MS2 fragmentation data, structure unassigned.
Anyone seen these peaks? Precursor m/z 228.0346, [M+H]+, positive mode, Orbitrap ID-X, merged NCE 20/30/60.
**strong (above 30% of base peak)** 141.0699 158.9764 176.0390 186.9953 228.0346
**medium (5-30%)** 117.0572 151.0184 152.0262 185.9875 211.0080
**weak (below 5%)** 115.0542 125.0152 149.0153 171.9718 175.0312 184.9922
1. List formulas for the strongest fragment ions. 186.9953 C8H7Cl2N+; 176.0390 C11H9Cl+; 141.0699 C11H9+
2. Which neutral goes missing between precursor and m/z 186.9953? C3H5
3. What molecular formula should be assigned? C11H11Cl2N
4. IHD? 6
5. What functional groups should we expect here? secondary amine; benzene ring; piperidine; pyrrolidine; aryl chloride
6. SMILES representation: Clc1ccc(C23CNCC2C3)cc1Cl
7. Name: Amitifadine
